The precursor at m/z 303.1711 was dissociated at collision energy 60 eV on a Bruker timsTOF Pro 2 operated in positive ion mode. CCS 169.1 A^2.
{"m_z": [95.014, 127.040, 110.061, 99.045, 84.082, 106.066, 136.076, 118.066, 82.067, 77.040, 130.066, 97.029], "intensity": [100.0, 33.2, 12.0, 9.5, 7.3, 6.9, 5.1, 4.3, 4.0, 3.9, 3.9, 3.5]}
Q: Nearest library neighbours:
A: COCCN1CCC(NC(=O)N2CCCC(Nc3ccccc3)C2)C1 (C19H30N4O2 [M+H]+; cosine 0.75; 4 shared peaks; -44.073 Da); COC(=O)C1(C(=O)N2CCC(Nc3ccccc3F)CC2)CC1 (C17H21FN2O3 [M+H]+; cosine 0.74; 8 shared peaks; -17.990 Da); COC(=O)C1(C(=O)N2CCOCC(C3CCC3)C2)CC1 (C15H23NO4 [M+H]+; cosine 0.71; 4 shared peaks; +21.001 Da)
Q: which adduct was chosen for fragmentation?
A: [M+H]+
Q: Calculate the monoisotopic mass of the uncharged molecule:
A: 302.1630
Q: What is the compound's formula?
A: C17H22N2O3
Q: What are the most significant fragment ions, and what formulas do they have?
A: 136.076 C8H10NO+, 127.040 C6H7O3+, 118.066 C8H8N+, 110.061 C6H8NO+, 106.066 C7H8N+, 99.045 C5H7O2+, 95.014 C5H3O2+, 84.082 C5H10N+
Q: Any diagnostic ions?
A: 84.082 = tetrahydropyridinium (piperidine type), 77.040 = phenyl
Q: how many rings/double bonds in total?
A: 8
Q: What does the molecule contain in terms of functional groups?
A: ester, amide, methoxy, aniline nitrogen, benzene ring, piperidine
Q: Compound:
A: methyl 1-[3-(phenylamino)piperidine-1-carbonyl]cyclopropane-1-carboxylate
Q: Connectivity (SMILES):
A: COC(=O)C1(C(=O)N2CCCC(Nc3ccccc3)C2)CC1
